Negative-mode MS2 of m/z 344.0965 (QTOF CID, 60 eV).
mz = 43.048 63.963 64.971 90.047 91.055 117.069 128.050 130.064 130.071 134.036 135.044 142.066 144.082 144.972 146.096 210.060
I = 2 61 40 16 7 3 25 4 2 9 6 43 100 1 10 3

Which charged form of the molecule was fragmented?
[M-H]-
Formula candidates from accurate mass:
C16H13F2N5O2 (+0.1 ppm), C18H19NO4S (+0.9 ppm), C9H18F6N3O2P (-0.9 ppm), C8H18ClF2N9S (-7.2 ppm), C14H15N7O2S (+8.6 ppm); 74 CHNOPSFCl formulas within 10 ppm
Molecular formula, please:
C18H19NO4S
Note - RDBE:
10
List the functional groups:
carboxylic acid; sulfonamide; benzene ring
Predicted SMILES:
c1(C(=O)O)cccc(CS(=O)(=O)N2Cc3ccccc3C(C)C2)c1
